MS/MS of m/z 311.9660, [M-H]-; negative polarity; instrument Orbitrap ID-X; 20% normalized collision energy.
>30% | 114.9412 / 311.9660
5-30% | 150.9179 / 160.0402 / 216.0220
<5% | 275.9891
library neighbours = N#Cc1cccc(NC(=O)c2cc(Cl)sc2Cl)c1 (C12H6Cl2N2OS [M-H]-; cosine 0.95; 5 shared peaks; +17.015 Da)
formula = C13H9Cl2NO2S
smiles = CC(=O)c1ccc(NC(=O)c2cc(Cl)sc2Cl)cc1
